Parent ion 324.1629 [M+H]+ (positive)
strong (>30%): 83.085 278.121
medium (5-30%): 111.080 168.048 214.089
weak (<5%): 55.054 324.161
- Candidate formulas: C17H25NO3S (+0.3 ppm), C17H23ClFN3 (-2.6 ppm), C14H26FNO4S (-3.2 ppm); 13 CHNOPSFCl formulas within 5 ppm
- what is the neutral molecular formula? C17H25NO3S
- Identify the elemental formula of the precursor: C17H26NO3S+
- Fragment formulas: 278.121 C15H20NO2S+, 168.048 C8H10NOS+, 83.085 C6H11+
- Which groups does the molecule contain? ester, amide, thiophene
- Best-matching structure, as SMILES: CCOC(=O)c1cc(C(C)C)sc1NC(=O)C1CCCCC1
- Instrument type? Orbitrap ID-X
- Collision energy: 20% (normalized)
